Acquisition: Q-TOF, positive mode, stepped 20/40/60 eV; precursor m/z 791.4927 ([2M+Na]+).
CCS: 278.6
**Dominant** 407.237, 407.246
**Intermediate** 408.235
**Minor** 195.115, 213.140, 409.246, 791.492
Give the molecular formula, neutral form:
C22H32N4O2
Parent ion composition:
C44H64N8NaO4+
Any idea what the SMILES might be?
N(Cc1c(CC)nn(-c2ccccc2)c1CC)C(=O)N1CC(C)C(C)(CO)C1
